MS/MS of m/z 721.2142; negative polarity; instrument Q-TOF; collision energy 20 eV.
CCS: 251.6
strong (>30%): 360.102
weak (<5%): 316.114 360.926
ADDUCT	[2M-H]-
NEUTRAL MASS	361.1096
FORMULA	C17H19N3O4S
